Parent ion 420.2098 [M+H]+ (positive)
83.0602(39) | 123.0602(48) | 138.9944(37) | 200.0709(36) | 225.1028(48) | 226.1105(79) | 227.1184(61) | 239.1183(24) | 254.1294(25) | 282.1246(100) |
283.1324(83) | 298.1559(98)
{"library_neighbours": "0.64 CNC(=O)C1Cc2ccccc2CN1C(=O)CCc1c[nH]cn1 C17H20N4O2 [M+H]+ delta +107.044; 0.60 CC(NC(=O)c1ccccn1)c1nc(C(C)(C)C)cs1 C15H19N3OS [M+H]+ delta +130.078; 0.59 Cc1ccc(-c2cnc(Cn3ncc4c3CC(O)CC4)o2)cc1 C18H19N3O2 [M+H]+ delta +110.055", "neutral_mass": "419.2009", "formula": "C25H26FN3O2", "smiles": "c1cc(C=C2CCCN(C(C)c3ccc(F)cc3)C2=O)cc(OC)c1-n1cnc(C)c1", "instrument": "Orbitrap ID-X", "collision_energy": "60% (normalized)"}
